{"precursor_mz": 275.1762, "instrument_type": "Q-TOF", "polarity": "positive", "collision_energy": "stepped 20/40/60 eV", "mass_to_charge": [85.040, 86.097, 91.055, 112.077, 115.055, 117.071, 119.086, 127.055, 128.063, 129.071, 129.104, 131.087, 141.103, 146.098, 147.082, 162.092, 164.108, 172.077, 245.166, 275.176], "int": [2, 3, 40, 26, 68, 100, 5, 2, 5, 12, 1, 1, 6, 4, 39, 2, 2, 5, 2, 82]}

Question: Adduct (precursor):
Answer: [M+H]+
Question: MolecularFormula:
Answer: C16H22N2O2
Question: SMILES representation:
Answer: CC1CN(C(=O)NCc2cccc3c2CCOC3)C1C
